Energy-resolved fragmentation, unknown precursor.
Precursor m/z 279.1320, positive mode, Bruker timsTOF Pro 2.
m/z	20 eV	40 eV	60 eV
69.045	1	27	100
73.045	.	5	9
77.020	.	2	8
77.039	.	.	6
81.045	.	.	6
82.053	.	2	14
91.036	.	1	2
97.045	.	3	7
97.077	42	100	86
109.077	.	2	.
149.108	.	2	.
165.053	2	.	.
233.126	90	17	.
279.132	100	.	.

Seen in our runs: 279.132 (C12H18F3N2O2+) tops the low-energy scan, 69.045 (C3H5N2+) tops the high-energy scan.
How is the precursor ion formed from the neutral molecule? [M+H]+. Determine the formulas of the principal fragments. 233.126 C11H16F3N2+, 97.077 C5H9N2+, 82.053 C4H6N2+, 69.045 C3H5N2+. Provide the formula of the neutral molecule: C12H17F3N2O2. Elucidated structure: CCc1cnn(C(C)(CCCC(F)(F)F)C(=O)O)c1. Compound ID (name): 2-(4-ethyl-1H-pyrazol-1-yl)-6,6,6-trifluoro-2-methylhexanoic acid.
